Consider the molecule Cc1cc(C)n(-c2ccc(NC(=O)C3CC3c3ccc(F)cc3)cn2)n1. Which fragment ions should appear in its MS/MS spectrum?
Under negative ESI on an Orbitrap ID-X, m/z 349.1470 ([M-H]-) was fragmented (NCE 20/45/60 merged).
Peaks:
Product m/z,relative abundance
41.998,3
133.045,19
135.061,38
146.072,4
161.040,12
172.075,9
187.098,32
349.147,100
